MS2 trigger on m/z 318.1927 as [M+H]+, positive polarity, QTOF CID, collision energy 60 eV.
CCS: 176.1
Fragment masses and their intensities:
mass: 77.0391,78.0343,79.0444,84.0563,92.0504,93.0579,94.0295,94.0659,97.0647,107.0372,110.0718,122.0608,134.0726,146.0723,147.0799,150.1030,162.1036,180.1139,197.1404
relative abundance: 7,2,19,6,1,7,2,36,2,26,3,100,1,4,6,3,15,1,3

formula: C16H23N5O2
smiles: CCc1[nH]ccc1C(=O)NCC1CC(c2nncn2C)CC1O
